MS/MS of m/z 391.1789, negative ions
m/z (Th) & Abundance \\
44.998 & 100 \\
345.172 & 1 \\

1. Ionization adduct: [M+HCOO]-
2. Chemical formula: C18H23FN4O2
3. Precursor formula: C19H24FN4O4-
4. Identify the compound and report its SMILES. CC1CN(C(=O)NCCc2cn(C)c3cc(F)ccc23)CC(=O)N1C
5. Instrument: Orbitrap ID-X
6. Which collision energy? NCE 20
